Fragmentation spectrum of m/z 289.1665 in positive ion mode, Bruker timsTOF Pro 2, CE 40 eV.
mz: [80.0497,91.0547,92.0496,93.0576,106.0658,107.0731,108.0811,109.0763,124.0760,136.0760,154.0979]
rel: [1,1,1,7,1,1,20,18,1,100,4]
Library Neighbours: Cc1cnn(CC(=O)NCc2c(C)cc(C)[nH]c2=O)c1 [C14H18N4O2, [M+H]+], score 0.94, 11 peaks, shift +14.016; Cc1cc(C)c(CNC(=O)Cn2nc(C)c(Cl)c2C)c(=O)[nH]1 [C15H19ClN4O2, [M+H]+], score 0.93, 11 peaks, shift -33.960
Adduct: [M+H]+
Formula: C15H20N4O2
Fragments: 154.0979 C7H12N3O+; 136.0760 C8H10NO+; 109.0763 C6H9N2+; 108.0811 C7H10N+; 93.0576 C6H7N+
Smiles: Cc1cc(C)n(CC(=O)NCc2c(C)cc(C)[nH]c2=O)n1
Name: 2-(3,5-dimethyl-1H-pyrazol-1-yl)-N-[(4,6-dimethyl-2-oxo-1,2-dihydropyridin-3-yl)methyl]acetamide
